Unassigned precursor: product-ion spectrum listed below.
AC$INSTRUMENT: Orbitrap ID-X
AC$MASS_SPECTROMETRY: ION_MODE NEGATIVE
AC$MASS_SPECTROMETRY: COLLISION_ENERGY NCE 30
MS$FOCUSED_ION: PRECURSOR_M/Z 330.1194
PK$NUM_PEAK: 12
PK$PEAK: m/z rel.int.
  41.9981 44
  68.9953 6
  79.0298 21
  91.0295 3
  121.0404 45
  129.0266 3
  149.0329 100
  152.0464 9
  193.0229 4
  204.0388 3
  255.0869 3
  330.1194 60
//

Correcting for [M-H]-, the parent compound comes out at 330.1194 + 1.0073 = 331.1267 Da.
5 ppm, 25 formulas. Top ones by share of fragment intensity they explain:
C10H17F4N5O3 -0.2 ppm, 75%
C12H23F2NO5S +0.5 ppm, 64%
C10H18ClN9O2 -1.6 ppm, 93%
C11H21F3N3O3P -1.8 ppm, 75%
C13H16F3N5O2 +3.2 ppm, 100%
Note: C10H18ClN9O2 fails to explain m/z 68.9953, but C13H16F3N5O2 accounts for it as CF3-.
In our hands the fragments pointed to C13H16F3N5O2: +3.2 ppm, RDBE 7.
Assigned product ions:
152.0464 C6H6N3O2-, loss of C7H9F3N2
149.0329 C5H4F3N2-, loss of C8H11N3O2
121.0404 C6H5N2O-, loss of C7H10F3N3O
79.0298 C4H3N2-, loss of C9H12F3N3O2
41.9981 CNO-, loss of C12H15F3N4O; cyanate
Assign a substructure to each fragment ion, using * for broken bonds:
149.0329 *c1cc(C(F)(F)F)nn1C
121.0404 *C(=O)C(*)c1cnn(C)c1
79.0298 *c1cnn(C)c1
This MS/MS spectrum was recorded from COC(C(=O)NCc1cc(C(F)(F)F)nn1C)c1cnn(C)c1, which has the formula C13H16F3N5O2.
